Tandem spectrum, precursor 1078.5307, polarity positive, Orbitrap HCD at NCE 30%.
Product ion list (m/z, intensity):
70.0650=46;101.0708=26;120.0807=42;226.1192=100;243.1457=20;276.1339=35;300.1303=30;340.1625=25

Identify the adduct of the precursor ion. [M+H]+
What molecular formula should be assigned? C50H71N13O14
Which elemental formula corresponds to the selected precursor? C50H72N13O14+
Which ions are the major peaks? 276.1339 C14H18N3O3+; 120.0807 C8H10N+; 70.0650 C4H8N+
Structurally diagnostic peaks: 120.0807 = phenylalanine immonium; 70.0650 = pyrrolinium (proline/pyrrolidine immonium)
Present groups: carboxylic acid; amide; primary amine; benzene ring; pyrrolidine
Structure, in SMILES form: O=C(NC(Cc1ccccc1)C(=O)NC(C(=O)O)C(C)CC)C(CCC(N)=O)NC(=O)CNC(=O)C(CC(N)=O)NC(=O)C(CCC(N)=O)NC(=O)C1CCCN1C(=O)C(CCC(N)=O)NC(=O)C(N)Cc1ccccc1
Which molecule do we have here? Nucleoprotein (396-404)
